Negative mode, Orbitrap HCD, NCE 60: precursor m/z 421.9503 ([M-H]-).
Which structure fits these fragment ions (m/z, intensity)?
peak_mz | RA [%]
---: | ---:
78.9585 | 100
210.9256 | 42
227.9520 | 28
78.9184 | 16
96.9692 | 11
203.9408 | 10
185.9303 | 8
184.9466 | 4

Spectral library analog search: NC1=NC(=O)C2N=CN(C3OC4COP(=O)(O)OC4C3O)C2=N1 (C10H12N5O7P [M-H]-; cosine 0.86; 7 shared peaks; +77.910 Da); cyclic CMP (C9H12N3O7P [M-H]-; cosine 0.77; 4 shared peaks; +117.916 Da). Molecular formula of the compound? C10H11BrN5O7P. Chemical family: Nucleosides, nucleotides, and analogues > Purine nucleotides > Cyclic purine nucleotides. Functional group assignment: alcohol, phosphate, imidazole, pyrimidine, aryl bromide. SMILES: C12COP(=O)(O)OC1C(O)C(n1c(Br)nc3c(=O)nc(N)[nH]c31)O2.
